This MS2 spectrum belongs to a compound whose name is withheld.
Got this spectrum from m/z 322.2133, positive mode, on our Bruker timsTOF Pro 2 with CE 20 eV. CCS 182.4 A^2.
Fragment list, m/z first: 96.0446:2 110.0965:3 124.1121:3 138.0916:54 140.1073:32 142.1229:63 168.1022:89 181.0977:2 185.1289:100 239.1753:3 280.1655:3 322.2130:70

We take [M+H]+, so the intact neutral weighs 322.2133 - 1.0073 = 321.2060 Da.
Q: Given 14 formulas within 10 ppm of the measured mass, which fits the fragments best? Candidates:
C17H27N3O3 +2.4 ppm, 100%
C11H28N7O2P +5.6 ppm, 100%
C10H24FN9O2 +7.2 ppm, 100%
Coverage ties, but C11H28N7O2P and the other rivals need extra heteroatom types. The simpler C17H27N3O3 is right (+2.4 ppm; RDBE 6).
Candidate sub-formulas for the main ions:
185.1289 C9H17N2O2+, loss of C8H11NO
168.1022 C9H14NO2+, loss of C8H14N2O
142.1229 C8H16NO+, loss of C9H12N2O2
140.1073 C8H14NO+, loss of C9H14N2O2
138.0916 C8H12NO+, loss of C9H16N2O2
The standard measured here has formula C17H27N3O3 and structure CC1CC1N1CC(NC(=O)N2CCCC2C2CCCO2)CC1=O.
